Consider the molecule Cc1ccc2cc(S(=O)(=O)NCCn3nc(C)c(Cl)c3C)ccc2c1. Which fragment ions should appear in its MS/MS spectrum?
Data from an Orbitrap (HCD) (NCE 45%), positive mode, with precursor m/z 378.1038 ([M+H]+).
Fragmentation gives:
(205.0317 15); (189.0368 7); (171.0558 12); (169.0760 100); (159.0804 70); (143.0371 11); (141.0699 16); (131.0370 10)
